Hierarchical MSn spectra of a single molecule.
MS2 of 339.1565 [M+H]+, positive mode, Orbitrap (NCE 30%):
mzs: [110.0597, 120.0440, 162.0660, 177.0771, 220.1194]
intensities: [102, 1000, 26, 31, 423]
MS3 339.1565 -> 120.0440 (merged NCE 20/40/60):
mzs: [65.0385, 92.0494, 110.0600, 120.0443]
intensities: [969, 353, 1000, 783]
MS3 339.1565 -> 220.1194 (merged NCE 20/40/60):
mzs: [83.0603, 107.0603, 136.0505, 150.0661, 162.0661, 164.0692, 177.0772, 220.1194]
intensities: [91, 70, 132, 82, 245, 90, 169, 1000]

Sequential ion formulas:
C17H19N6O2+ -(C10H13N5O)-> C7H6NO+
C17H19N6O2+ -(C7H5NO)-> C10H14N5O+
{"formula": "C17H18N6O2", "smiles": "N1(c2ncnc3onc(C)c23)CCN(C(=O)Cc2ccccn2)CC1"}
